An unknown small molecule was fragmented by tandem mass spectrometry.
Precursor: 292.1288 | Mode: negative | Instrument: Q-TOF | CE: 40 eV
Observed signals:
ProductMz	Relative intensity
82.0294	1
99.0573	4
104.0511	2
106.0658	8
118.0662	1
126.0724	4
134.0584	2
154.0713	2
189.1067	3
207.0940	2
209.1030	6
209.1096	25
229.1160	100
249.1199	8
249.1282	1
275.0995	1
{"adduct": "[M-H]-", "formula": "C12H18F3N3O2", "smiles": "NC(=O)NC1(C(=O)NC2CCC(C(F)(F)F)CC2)CC1"}
